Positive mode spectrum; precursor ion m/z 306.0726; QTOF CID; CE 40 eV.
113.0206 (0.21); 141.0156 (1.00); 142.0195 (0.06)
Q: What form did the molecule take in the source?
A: [M+H]+
Q: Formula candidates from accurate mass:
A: C11H11ClF3N5 (-0.6 ppm), C11H13F2N3O3S (+2.5 ppm), C8H11F4N3O5 (+6.0 ppm), C11H13F6NS (-6.4 ppm), C9H17ClFNO7 (-8.0 ppm); 58 CHNOPSFCl formulas within 10 ppm
Q: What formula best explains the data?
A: C11H13F2N3O3S
Q: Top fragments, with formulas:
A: 141.0156 C7H3F2O+; 113.0206 C6H3F2+
Q: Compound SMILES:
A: NS(=O)(=O)N1CCN(C(=O)c2ccc(F)c(F)c2)CC1
